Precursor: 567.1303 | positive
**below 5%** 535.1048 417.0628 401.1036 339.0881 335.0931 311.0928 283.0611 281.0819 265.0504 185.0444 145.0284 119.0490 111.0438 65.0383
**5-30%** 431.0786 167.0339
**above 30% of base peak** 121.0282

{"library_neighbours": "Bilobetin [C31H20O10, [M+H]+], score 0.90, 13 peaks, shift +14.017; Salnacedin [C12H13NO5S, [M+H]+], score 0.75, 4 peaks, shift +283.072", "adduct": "[M+H]+", "neutral_mass": "566.1213", "candidate_formulas": "C22H29ClF2N4O5S2 (-1.0 ppm), C32H22O10 (+3.0 ppm), C24H20F5N6O3P (-4.3 ppm); 408 CHNOPSFCl formulas within 5 ppm", "formula": "C32H22O10", "precursor_ion": "C32H23O10+", "fragments": "535.1048 C31H19O9+; 431.0786 C24H15O8+; 283.0611 C16H11O5+; 145.0284 C9H5O2+; 65.0383 C5H5+", "np_class": "Shikimates and Phenylpropanoids / Flavonoids", "smiles": "COc1cc(O)c2c(=O)cc(-c3ccc(OC)c(-c4c(O)cc(O)c5c(=O)cc(-c6ccc(O)cc6)oc45)c3)oc2c1", "name": "Ginkgetin", "reported_from": "Ginkgo biloba, Taxus cuspidata, Taxus wallichiana and 5 more", "instrument": "Orbitrap ID-X", "collision_energy": "60% (normalized)"}
